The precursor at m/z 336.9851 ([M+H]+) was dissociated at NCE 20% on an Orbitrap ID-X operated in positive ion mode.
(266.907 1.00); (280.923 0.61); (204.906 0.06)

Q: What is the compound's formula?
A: C10H13BrN2O4S
Q: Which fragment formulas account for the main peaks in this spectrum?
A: 280.923 C6H6BrN2O4S+; 266.907 C5H4BrN2O4S+; 204.906 C4H2BrN2OS+
Q: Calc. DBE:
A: 5
Q: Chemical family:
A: Azoles / Thiazoles
Q: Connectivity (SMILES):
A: COC(=O)c1nc(NC(=O)OC(C)(C)C)sc1Br
